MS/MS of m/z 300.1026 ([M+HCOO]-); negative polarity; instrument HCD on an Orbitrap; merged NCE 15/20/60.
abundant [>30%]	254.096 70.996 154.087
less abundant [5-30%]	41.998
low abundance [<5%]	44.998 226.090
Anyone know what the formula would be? C11H17N3O2S. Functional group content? amide; alcohol. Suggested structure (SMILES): Cc1nnsc1C(=O)NCC1(O)CCCCC1.
